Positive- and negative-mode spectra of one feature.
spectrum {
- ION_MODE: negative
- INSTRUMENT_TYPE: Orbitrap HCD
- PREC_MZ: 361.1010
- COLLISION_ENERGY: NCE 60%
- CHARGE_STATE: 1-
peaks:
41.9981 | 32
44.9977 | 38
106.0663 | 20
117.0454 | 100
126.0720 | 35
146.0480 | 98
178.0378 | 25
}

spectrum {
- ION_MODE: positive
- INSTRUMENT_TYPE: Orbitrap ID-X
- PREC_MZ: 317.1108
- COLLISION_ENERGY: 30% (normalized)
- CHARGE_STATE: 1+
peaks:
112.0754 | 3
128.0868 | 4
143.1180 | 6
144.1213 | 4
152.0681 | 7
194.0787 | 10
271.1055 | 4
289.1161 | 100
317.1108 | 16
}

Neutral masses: 316.1028 from 361.1010 as [M+HCOO]-; 316.1035 from 317.1108 as [M+H]+.
What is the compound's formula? C14H15F3N2O3
Major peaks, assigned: from the [M+H]+ precursor, 289.1161 C13H16F3N2O2+, 271.1055 C13H14F3N2O+, 194.0787 C8H11F3NO+, 152.0681 C6H9F3N+, 128.0868 C7H11FN+
Annotation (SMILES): CC1(C)C(C(F)(F)F)CCN1C(=O)c1ccnc(C(=O)O)c1
